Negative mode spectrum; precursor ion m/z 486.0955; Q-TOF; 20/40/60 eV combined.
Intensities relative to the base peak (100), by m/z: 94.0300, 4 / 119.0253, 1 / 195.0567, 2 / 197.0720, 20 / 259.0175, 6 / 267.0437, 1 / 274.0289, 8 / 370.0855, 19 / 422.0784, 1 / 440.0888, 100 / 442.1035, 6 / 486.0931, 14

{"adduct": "[M+HCOO]-", "neutral_mass": "441.0970", "precursor_ion": "C20H19F3N3O6S-", "fragments": "440.0888 C19H17F3N3O4S-, 274.0289 C12H8N3O3S-, 197.0720 C12H9N2O-", "neutral_losses": "CH2O2 (formic acid from the adduct) to 440.0888", "formula": "C19H18F3N3O4S", "rdbe": "11", "groups": "alcohol, sulfonamide, benzene ring, pyridine, piperidine, trifluoromethyl", "smiles": "O=S(=O)(c1cnc2onc(-c3ccccc3)c2c1)N1CCC(C(O)C(F)(F)F)CC1"}
